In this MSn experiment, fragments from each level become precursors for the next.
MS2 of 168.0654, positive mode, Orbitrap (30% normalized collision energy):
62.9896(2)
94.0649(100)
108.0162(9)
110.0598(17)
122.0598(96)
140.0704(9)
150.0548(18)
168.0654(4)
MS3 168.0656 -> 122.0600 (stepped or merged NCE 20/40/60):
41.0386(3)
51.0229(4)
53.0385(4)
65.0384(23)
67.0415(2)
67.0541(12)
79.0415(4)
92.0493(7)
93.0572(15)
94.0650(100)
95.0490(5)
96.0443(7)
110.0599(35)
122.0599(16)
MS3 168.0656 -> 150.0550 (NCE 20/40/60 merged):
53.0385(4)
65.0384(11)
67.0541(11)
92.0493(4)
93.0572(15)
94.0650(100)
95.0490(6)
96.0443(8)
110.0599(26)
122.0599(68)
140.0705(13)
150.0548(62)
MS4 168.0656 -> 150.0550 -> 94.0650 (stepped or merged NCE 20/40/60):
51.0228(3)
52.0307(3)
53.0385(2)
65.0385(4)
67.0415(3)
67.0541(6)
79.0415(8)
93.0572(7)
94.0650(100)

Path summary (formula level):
C8H10NO3+ -(CH2O2)-> C7H8NO+
C8H10NO3+ -(H2O)-> C8H8NO2+ -(C2O2)-> C6H8N+
Adduct	[M+H]+
Formula	C8H9NO3
Smiles	Cc1ccn(CC(=O)O)c(=O)c1
